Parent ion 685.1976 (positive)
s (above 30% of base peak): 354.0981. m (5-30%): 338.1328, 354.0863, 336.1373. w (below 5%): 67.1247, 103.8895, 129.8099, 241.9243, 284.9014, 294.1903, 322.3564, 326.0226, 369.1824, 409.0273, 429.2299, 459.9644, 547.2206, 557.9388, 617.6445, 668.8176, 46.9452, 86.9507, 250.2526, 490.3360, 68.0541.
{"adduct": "[2M+Na]+", "neutral_mass": "331.1031", "formula": "C15H16F3NO4", "smiles": "O=C(O)C1CCCN1C(=O)CCc1ccccc1OC(F)(F)F", "instrument": "Bruker timsTOF Pro 2", "collision_energy": "stepped 20/40/60 eV", "ccs": "228.3"}
